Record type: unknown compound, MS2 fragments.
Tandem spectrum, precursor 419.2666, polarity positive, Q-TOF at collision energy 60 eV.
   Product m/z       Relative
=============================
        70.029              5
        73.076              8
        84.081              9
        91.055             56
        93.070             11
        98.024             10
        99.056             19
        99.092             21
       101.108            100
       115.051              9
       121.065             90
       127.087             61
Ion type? [M+H]+
Molecular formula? C22H34N4O4
Candidate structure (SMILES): CCC(C)NC(=O)CCNC(=O)N1CCCN(C(=O)Cc2ccccc2OC)CC1
